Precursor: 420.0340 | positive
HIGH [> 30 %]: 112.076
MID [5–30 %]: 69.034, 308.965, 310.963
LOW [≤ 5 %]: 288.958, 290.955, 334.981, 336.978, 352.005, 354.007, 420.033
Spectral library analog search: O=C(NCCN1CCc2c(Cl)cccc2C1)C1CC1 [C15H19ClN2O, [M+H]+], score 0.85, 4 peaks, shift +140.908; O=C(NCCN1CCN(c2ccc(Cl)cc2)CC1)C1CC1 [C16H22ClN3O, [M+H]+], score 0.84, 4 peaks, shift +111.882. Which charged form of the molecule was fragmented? [M+H]+. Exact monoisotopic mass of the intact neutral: 419.0256. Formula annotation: C16H14BrF4N3O. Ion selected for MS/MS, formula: C16H15BrF4N3O+. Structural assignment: O=C(NCCNc1cc(C(F)(F)F)nc2c(F)cc(Br)cc12)C1CC1. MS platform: Bruker timsTOF Pro 2. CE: 40 eV. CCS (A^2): 180.9.
